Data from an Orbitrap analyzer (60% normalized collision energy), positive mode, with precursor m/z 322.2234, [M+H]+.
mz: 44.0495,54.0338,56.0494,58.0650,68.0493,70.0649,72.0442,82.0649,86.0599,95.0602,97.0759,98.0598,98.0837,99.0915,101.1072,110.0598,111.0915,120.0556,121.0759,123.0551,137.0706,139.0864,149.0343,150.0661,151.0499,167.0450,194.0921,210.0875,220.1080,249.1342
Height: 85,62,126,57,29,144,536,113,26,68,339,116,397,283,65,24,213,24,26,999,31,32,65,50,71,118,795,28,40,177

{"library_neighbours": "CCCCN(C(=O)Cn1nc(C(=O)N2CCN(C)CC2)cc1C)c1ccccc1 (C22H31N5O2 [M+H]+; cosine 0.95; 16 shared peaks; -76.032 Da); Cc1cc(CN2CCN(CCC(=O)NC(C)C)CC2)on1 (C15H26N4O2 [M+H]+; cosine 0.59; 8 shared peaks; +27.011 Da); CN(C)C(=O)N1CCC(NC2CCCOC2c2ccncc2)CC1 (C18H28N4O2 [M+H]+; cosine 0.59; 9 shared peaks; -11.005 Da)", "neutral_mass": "321.2165", "formula": "C16H27N5O2", "fragments": "249.1342 C12H17N4O2+; 194.0921 C9H12N3O2+; 123.0551 C6H7N2O+; 111.0915 C6H11N2+; 99.0915 C5H11N2+; 98.0837 C5H10N2+; 97.0759 C5H9N2+; 72.0442 C3H6NO+", "smiles": "Cc1cc(C(=O)N2CCN(C)CC2)nn1CC(=O)NCC(C)C"}
